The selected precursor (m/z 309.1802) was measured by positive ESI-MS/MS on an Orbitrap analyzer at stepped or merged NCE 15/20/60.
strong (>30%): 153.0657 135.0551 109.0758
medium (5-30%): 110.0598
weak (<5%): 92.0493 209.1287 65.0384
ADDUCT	[M+H]+
NEUTRAL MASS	308.1736
PRECURSOR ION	C16H25N2O4+
FORMULA	C16H24N2O4
RDBE	6
GROUPS	carbamate, pyridine
SMILES	Cc1cccc(N(C(=O)OC(C)(C)C)C(=O)OC(C)(C)C)n1
